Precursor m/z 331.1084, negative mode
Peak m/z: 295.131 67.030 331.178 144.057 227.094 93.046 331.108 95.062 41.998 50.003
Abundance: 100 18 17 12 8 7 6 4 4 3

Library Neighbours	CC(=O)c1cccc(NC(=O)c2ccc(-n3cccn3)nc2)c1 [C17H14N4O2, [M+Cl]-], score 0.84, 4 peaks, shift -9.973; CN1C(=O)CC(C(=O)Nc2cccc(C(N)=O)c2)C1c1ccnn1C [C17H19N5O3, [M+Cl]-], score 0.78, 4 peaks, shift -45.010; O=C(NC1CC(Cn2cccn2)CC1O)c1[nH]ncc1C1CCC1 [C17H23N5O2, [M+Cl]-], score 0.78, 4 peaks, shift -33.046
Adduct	[M+Cl]-
Formula	C15H16N6O
Fragments	295.131 C15H15N6O-, 144.057 C8H6N3-, 67.030 C3H3N2-
Diagnostic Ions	41.998 = cyanate
Groups	amide, pyridine, imidazole, pyrazole
Smiles	c1c(C(=O)NCc2cccnc2-n2ccnc2)n[nH]c1CC
Instrument	Orbitrap ID-X
Collision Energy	NCE 15/20/60 merged
